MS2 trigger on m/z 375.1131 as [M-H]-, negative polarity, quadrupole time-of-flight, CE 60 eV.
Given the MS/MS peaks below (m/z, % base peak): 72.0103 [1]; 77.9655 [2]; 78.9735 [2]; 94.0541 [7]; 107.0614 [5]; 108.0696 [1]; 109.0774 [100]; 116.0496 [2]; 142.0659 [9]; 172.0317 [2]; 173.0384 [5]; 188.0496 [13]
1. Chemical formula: C17H20N4O4S
2. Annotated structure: Cc1nn(C)c(C)c1S(=O)(=O)NC(Cc1c[nH]c2ccccc12)C(=O)O
